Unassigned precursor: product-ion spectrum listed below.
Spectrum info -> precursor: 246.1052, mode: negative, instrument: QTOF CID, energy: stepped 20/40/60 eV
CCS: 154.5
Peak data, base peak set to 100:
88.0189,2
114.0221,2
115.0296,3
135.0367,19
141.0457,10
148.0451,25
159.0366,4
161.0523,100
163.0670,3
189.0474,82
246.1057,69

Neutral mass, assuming [M-H]-: 246.1052 + 1.0073 = 247.1125 Da.
My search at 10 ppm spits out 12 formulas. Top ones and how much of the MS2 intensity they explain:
C13H14FN3O +1.6 ppm, 99%
C6H11F2N9 +7.8 ppm, 67%
C8H17N5O2S +8.8 ppm, 54%
Chosen: C13H14FN3O. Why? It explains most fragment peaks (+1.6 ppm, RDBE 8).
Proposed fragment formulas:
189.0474 C10H6FN2O-, loss of C3H7N
163.0670 C9H8FN2-, loss of C4H5NO
161.0523 C9H6FN2-, loss of C4H7NO
148.0451 C8H5FN2-, loss of C5H8NO
141.0457 C9H5N2-, loss of C4H8FNO
135.0367 C7H4FN2-, loss of C6H9NO
115.0296 C7H3N2-, loss of C6H10FNO
Fragment-to-structure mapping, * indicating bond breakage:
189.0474 *C(=O)CCc1nc2c(F)cccc2[nH]1
163.0670 *CCc1nc2c(F)cccc2[nH]1
161.0523 *CCc1nc2c(F)cccc2[nH]1
148.0451 *Cc1nc2c(F)cccc2[nH]1
Annotation: O=C(CCc1nc2c(F)cccc2[nH]1)NC1CC1, C13H14FN3O
